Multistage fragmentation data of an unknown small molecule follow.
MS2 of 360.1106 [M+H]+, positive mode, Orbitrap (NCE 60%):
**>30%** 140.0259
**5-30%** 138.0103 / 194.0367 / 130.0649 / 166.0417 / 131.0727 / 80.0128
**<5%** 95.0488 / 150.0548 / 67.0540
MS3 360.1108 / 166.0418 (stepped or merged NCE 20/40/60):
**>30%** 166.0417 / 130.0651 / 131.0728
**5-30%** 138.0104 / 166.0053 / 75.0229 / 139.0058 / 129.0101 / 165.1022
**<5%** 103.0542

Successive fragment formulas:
C18H19ClN3O3+, minus C9H10N2O3 gives C9H9ClN+
Question: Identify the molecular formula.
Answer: C18H18ClN3O3
Question: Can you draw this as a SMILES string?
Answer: O=C(NC1CCN(c2ccccc2Cl)C1=O)c1onc2c1CCCC2
